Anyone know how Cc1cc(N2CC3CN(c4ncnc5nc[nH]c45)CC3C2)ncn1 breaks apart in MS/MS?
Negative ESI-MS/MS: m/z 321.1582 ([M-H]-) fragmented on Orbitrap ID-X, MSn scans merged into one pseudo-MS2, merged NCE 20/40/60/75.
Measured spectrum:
30-100%	92.0253	133.0393	134.0471	160.0625	198.0782	321.1577
5-30%	65.0144	133.0518
